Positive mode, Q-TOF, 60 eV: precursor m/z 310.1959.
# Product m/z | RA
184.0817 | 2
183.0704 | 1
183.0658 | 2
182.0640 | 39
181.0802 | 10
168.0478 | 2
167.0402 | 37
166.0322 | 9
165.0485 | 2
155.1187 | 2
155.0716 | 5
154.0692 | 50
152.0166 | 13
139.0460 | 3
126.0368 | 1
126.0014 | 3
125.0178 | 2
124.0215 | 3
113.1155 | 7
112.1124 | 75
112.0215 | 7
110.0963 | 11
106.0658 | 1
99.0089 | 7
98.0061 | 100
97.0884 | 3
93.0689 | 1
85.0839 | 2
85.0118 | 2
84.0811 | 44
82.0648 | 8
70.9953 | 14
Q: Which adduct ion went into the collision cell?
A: [M+H]+
Q: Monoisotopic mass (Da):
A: 309.1875
Q: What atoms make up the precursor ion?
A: C16H28N3OS+
Q: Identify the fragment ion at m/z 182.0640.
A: C9H12NOS+
Q: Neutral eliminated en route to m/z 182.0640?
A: C7H16N2
Q: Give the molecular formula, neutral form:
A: C16H27N3OS
Q: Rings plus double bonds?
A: 5
Q: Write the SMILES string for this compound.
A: C(C(=O)NC1CCN(CC)CC1)c1csc(C(C)(C)C)n1
